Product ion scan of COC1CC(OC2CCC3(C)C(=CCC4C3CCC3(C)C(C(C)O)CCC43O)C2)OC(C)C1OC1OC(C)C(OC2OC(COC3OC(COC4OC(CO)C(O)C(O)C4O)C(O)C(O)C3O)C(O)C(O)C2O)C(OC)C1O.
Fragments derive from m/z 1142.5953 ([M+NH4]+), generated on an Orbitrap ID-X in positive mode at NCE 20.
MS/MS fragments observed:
325.1132(100)
299.2375(31)
281.2263(14)
179.0551(52)
163.0599(30)
145.0494(40)
85.0282(17)
